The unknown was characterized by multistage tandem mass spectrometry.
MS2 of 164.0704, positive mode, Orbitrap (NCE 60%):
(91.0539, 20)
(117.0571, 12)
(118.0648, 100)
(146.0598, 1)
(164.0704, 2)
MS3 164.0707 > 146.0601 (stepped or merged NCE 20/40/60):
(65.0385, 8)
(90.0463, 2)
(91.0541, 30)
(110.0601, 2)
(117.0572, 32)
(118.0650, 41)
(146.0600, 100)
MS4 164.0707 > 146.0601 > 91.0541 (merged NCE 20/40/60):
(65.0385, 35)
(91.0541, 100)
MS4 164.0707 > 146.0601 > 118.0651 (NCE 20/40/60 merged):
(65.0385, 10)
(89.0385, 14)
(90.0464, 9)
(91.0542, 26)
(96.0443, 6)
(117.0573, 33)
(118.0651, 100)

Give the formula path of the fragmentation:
C9H10NO2+ -(H2O)-> C9H8NO+ -(C2HNO)-> C7H7+
C9H10NO2+ -(H2O)-> C9H8NO+ -(CO)-> C8H8N+
Q: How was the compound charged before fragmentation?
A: [M+H]+
Q: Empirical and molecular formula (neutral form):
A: C9H9NO2
Q: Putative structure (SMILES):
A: O=C(O)C1Cc2cccnc2C1
